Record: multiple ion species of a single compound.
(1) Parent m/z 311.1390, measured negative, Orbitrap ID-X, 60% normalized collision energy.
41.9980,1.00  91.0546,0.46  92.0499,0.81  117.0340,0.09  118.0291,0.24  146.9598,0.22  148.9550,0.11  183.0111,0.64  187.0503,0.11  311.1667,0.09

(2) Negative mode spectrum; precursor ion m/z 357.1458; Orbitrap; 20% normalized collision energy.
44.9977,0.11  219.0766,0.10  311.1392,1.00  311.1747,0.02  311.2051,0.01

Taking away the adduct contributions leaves 312.1463 from 311.1390 as [M-H]-; 312.1476 from 357.1458 as [M+HCOO]-.
Q: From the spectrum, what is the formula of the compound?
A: C18H20N2O3
Q: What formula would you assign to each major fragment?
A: from the [M-H]- precursor, 187.0503 C10H7N2O2-; 118.0291 C7H4NO-; 92.0499 C6H6N-; 91.0546 C7H7-; 41.9980 CNO-
Q: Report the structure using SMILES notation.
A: COCCNC(=O)c1cccc(NC(=O)Cc2ccccc2)c1
